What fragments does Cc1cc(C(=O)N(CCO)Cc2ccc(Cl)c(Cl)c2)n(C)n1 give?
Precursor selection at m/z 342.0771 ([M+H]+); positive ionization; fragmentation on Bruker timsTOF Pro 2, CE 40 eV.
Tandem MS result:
97.0765:6[C5H9N2+] 123.0000:3[C7H4Cl+] 123.0557:14[C6H7N2O+] 152.0818:6[C7H10N3O+] 158.9765:100[C7H5Cl2+]
CCS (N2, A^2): 179.5
